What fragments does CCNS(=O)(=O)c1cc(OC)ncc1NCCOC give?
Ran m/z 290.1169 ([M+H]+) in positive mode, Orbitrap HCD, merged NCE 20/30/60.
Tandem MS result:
abundant (over 30%): [136.0630 [C7H8N2O+]	151.0865 [C8H11N2O+]	290.1173 [C11H20N3O4S+]]
less abundant (5 to 30%): [76.0756 [C3H10NO+]	121.0394 [C6H5N2O+]	135.0550 [C7H7N2O+]	137.0708 [C7H9N2O+]	152.0944 [C8H12N2O+]]
